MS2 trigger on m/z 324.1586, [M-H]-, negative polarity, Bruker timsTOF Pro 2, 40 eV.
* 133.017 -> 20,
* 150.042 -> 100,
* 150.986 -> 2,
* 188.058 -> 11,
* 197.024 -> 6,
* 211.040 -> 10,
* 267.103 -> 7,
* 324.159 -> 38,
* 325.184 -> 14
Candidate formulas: C16H19N7O (+2.4 ppm), C15H23N3O5 (+6.5 ppm), C15H26F3NOS (-8.7 ppm); 33 CHNOPSFCl formulas within 10 ppm
Formula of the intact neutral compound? C16H19N7O
Chemical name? 6-(3-{[(6-methylpyridin-2-yl)amino]methyl}pyrrolidin-1-yl)-1H,4H,7H-pyrazolo[3,4-d]pyrimidin-4-one
Any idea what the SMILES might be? Cc1cccc(NCC2CCN(c3nc(=O)c4cn[nH]c4[nH]3)C2)n1
